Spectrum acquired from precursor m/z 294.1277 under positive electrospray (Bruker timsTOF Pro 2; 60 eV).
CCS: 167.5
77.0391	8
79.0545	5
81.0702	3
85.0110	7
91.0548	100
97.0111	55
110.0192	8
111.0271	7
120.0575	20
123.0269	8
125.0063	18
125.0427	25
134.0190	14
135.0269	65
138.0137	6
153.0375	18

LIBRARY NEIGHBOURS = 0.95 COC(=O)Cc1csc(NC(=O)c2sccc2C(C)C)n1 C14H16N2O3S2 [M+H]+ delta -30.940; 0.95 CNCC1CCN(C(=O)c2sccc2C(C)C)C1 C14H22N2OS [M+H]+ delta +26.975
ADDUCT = [M+H]+
FORMULA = C14H19N3O2S
GROUPS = amide, thiophene
SMILES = CC(=O)NC(C)(C)c1noc(-c2sccc2C(C)C)n1
